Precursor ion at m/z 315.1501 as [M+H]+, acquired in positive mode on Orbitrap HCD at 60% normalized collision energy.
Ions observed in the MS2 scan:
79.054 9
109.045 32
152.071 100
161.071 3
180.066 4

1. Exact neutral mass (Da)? 314.1431
2. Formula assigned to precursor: C18H20FN2O2+
3. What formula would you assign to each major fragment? 161.071 C9H9N2O+, 109.045 C7H6F+, 79.054 C6H7+
4. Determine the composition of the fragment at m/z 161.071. C9H9N2O+
5. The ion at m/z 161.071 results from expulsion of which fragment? C9H11FO
6. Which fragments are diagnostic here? 109.045 = fluorobenzyl
7. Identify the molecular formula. C18H19FN2O2
8. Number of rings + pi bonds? 10
9. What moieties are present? amide, benzene ring, pyridine, aryl fluoride
10. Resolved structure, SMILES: C1CCc2cc(C(=O)NC(C)Cc3ccccc3F)ncc2O1
